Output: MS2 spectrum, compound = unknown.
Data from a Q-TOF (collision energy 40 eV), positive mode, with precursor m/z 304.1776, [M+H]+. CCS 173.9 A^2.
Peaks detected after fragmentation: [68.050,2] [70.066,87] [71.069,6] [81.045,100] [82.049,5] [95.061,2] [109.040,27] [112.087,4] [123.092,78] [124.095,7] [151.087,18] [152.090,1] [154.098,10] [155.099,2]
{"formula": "C15H21N5O2", "smiles": "Cc1nc(C2CCCN2C(=O)Cc2ccn(C(C)C)n2)no1"}
